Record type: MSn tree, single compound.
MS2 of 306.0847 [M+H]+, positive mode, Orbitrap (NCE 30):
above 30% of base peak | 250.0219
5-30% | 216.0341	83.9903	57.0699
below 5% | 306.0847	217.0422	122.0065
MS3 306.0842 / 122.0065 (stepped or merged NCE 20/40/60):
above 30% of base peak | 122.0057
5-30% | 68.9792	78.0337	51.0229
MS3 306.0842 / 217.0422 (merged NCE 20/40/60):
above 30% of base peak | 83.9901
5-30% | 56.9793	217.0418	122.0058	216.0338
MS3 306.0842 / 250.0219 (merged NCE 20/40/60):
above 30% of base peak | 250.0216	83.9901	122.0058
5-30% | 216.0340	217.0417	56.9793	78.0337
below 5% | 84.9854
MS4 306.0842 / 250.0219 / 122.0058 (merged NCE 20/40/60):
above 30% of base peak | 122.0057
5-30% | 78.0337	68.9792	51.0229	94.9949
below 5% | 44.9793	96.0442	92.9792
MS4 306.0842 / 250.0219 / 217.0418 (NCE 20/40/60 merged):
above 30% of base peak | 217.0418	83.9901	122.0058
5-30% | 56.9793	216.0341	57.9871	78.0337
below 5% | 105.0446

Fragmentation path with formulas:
C13H16N5S2+, minus C4H9S gives C9H7N5S+
C13H16N5S2+, minus C4H8 gives C9H8N5S2+, minus HS gives C9H7N5S+
1. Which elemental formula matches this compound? C13H15N5S2
2. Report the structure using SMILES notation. CC(C)(C)SCc1nnc2sc(-c3cccnc3)nn12
